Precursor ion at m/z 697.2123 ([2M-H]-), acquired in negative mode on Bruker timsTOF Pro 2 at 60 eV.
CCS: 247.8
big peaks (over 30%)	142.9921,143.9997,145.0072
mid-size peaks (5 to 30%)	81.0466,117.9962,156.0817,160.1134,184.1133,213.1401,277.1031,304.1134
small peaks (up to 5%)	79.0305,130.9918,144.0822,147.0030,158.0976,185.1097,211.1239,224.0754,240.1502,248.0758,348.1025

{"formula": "C16H19N3O4S", "smiles": "Cc1cc(C)c2c(c1)N(S(=O)(=O)c1cnn(CC(=O)O)c1)CCC2"}
